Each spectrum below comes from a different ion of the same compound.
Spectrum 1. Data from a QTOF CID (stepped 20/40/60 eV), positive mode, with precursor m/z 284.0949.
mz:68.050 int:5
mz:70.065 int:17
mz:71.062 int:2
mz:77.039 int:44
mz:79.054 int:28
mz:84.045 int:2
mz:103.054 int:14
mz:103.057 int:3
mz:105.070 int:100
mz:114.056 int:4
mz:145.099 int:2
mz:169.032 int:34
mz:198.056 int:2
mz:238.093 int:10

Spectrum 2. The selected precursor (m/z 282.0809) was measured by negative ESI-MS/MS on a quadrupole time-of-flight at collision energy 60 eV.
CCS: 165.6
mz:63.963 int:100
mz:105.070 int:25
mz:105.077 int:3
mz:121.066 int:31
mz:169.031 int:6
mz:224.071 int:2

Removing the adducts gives 283.0876 from 284.0949 as [M+H]+, 283.0882 from 282.0809 as [M-H]-.
Question: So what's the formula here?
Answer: C13H17NO4S
Question: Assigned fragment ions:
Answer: from the [M+H]+ precursor, 169.032 C8H9O2S+, 105.070 C8H9+, 103.054 C8H7+, 77.039 C6H5+, 70.065 C4H8N+
Question: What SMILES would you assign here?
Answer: C=CCN(CC(=O)O)S(=O)(=O)c1ccc(C)c(C)c1
